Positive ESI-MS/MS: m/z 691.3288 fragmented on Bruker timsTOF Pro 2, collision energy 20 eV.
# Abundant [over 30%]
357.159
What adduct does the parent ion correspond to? [2M+Na]+. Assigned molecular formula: C18H23FN2O3.
